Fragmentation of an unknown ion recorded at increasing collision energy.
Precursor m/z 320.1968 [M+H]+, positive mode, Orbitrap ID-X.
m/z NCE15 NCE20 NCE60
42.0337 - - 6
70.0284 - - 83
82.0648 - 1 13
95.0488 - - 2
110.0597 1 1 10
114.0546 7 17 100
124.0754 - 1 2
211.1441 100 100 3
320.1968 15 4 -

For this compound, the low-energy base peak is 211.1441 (C11H19N2O2+) and the high-energy base peak is 114.0546 (C5H8NO2+).
FORMULA: C17H25N3O3
SMILES: Cc1cnccc1OCC1CCN(C(=O)N2CCOCC2)CC1
